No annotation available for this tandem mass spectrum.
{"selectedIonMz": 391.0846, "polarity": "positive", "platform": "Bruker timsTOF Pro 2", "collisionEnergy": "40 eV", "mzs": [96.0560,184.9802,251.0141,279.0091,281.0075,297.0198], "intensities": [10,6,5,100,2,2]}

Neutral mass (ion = [M+H]+): 391.0846 - 1.0073 = 390.0773 Da.
The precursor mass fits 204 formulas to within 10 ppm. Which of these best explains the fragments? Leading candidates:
C15H14F4N4O2S -0.1 ppm, 100%
C13H11FN10O2S +0.5 ppm, 100%
C17H16Cl2N6O +2.7 ppm, 100%
Fragment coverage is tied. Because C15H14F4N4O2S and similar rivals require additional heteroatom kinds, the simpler C17H16Cl2N6O is chosen (+2.7 ppm; RDBE 12).
Top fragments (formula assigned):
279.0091 C13H9Cl2N2O+, loss of C4H8N4
251.0141 C12H9Cl2N2+, loss of C5H8N4O
96.0560 C4H6N3+, loss of C13H11Cl2N3O
Fragment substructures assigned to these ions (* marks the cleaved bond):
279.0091 *C(=O)c1nn(-c2ccc(Cl)cc2Cl)c2c1CCC2
251.0141 *c1nn(-c2ccc(Cl)cc2Cl)c2c1CCC2
96.0560 *Cc1cnn(C)n1
All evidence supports C17H16Cl2N6O with the connectivity c1(Cl)ccc(-n2nc(C(=O)NCc3cnn(C)n3)c3c2CCC3)c(Cl)c1.
